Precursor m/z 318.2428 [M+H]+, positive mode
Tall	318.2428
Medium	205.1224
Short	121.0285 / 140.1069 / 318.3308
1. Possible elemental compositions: C20H31NO2 (+0.1 ppm), C13H31N7S (-2.0 ppm), C15H32ClN5 (+2.8 ppm), C17H32FNO3 (-3.5 ppm)
2. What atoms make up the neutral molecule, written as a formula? C20H31NO2
3. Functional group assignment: amide; benzene ring; piperidine
4. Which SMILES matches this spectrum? CCCCCCOc1ccc(C(=O)N2CC(C)CC(C)C2)cc1
5. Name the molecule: (3,5-dimethylpiperidin-1-yl)[4-(hexyloxy)phenyl]methanone
6. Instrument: Orbitrap ID-X
7. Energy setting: 20% (normalized)
